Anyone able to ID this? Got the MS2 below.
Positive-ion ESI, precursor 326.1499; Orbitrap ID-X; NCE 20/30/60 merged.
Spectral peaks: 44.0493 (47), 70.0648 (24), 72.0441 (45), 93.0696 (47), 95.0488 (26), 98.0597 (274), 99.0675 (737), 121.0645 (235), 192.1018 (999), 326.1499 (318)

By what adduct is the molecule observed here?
[M+H]+
Elemental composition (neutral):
C18H19N3O3
Structural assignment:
CC(Oc1ccccc1)C(=O)NCCn1cc(-c2ccoc2)cn1
